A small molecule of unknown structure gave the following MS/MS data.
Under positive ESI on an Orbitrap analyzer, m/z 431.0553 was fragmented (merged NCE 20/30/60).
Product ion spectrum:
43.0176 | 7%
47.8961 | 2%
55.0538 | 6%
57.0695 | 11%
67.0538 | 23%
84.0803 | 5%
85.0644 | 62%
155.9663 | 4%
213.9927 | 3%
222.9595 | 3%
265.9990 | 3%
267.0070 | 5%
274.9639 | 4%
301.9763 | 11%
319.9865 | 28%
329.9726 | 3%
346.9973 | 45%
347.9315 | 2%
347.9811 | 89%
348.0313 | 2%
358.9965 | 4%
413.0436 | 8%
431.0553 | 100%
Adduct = [M+H]+
Formula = C17H14ClF3N4O2S
Groups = amide; thiophene; pyrazole; pyrimidine; trifluoromethyl; aryl chloride
Smiles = O=C(NCC1CCCO1)c1nn2c(C(F)(F)F)cc(-c3cccs3)nc2c1Cl
